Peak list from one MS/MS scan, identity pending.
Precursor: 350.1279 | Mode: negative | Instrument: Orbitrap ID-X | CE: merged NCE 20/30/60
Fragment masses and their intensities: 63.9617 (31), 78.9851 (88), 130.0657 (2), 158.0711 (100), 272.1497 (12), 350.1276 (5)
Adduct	[M-H]-
Formula	C15H21N5O3S
Smiles	Cc1cc(-c2ccncc2)nn1CCNC(=O)CN(C)S(C)(=O)=O
